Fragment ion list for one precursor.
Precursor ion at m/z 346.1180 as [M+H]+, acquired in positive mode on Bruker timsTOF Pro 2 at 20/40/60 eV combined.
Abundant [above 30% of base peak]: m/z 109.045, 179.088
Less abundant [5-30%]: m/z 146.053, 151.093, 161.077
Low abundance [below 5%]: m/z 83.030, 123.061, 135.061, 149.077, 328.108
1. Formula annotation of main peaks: 161.077 C11H10F+; 109.045 C7H6F+
2. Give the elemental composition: C15H15F4N3O2
3. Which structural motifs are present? amide, benzene ring, trifluoromethyl, aryl fluoride
4. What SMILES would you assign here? c1cc(F)cc(CC(C)CC(=O)NCc2nc(C(F)(F)F)no2)c1
